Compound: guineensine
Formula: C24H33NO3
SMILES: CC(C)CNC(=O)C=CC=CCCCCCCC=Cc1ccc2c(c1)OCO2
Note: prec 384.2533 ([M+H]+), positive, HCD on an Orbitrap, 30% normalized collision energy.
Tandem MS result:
dominant (> 30 %):
86.0962 [C5H12N+] 135.0439 [C8H7O2+]
intermediate (5–30 %):
57.0698 [C4H9+] 123.0439 [C7H7O2+] 128.1070 [C7H14NO+] 161.0596 [C10H9O2+] 175.0755 [C11H11O2+] 187.0753 [C12H11O2+] 201.0911 [C13H13O2+] 283.1698 [C19H23O2+] 384.2541 [C24H34NO3+]
minor (≤ 5 %):
173.0597 [C11H9O2+]
